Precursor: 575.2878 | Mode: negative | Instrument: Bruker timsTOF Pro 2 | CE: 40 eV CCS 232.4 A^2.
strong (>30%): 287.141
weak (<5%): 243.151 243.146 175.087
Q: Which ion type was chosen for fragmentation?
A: [2M-H]-
Q: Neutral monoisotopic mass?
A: 288.1474
Q: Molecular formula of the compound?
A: C16H20N2O3
Q: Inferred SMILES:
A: Cc1cnc(C(=O)NC2CC3CC(C(=O)O)CC32)cc1C
